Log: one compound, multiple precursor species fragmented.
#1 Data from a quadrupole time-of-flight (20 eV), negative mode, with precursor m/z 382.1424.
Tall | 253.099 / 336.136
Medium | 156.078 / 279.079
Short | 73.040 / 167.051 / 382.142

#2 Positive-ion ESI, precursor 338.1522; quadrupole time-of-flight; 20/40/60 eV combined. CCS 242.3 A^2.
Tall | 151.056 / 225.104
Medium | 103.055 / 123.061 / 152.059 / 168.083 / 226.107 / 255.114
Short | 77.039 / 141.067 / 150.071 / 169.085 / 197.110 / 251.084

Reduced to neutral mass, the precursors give 337.1442 from 382.1424 as [M+HCOO]-; 337.1449 from 338.1522 as [M+H]+.
1. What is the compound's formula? C16H20FN3O4
2. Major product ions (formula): from the [M+HCOO]- precursor, 336.136 C16H19FN3O4-, 279.079 C13H12FN2O4-, 253.099 C12H14FN2O3-, 156.078 C6H10N3O2-
3. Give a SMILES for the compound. O=C(CNC(=O)NC1CC1)NCCc1cc(F)cc2c1OCOC2
4. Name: 2-[(cyclopropylcarbamoyl)amino]-N-[2-(6-fluoro-2,4-dihydro-1,3-benzodioxin-8-yl)ethyl]acetamide
